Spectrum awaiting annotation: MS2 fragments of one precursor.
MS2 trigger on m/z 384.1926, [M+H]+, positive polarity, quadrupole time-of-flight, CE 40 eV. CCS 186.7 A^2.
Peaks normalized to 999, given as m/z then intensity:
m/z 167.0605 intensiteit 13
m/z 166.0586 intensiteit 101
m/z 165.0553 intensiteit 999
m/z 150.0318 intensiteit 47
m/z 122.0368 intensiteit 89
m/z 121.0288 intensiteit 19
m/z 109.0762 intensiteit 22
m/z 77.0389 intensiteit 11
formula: C21H25N3O4
rdbe: 11
smiles: COc1cccc(C(=O)N2CCC(C(=O)Nc3cc(C)ccn3)CC2)c1OC
